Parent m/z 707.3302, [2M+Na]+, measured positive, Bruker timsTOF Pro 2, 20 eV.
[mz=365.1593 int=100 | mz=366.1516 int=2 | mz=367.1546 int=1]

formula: C18H22N4O3
fragments: 365.1593 C18H22N4NaO3+
